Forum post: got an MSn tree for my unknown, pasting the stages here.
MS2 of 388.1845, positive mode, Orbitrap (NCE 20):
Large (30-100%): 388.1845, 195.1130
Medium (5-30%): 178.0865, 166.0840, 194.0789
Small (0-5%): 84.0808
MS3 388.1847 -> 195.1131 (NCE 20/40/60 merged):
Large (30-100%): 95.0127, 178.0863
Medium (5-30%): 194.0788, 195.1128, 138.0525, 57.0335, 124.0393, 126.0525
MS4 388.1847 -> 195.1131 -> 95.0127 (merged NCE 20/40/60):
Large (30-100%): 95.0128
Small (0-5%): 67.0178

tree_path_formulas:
C18H25F3N3O3+ -(C8H10F3NO)-> C10H15N2O2+ -(C5H12N2)-> C5H3O2+
{"adduct": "[M+H]+", "formula": "C18H24F3N3O3", "smiles": "O=C(NC1CCN(C(=O)c2ccco2)CC1)C1CCCN(CC(F)(F)F)C1"}
